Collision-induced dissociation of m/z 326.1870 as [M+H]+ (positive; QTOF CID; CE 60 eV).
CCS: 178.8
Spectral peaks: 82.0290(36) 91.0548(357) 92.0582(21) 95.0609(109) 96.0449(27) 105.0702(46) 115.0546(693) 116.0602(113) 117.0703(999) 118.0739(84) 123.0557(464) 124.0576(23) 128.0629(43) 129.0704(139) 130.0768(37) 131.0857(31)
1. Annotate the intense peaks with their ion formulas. 123.0557 C6H7N2O+; 117.0703 C9H9+; 115.0546 C9H7+
2. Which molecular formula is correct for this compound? C19H23N3O2
3. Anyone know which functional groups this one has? amide; benzene ring
4. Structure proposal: CCCC1c2ccccc2CCN1C(=O)c1nc(C)c(C)[nH]c1=O
